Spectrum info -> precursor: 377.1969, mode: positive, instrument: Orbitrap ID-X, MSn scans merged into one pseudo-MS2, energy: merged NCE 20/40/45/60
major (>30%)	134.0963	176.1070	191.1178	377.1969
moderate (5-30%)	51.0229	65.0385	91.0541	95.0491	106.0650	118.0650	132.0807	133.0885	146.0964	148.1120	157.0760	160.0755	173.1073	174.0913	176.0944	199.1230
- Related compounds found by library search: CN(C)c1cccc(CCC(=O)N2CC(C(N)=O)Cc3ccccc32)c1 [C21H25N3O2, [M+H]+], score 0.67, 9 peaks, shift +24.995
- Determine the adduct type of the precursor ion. [M+H]+
- Uncharged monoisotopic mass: 376.1899
- Identify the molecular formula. C22H24N4O2
- Annotate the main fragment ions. 148.1120 C10H14N+, 134.0963 C9H12N+, 106.0650 C7H8N+
- Motif-indicating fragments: 91.0541 = benzyl/tropylium
- Best-matching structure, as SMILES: CN(C)c1cccc(CCc2nc(C3CC(=O)N(c4ccccc4)C3)no2)c1
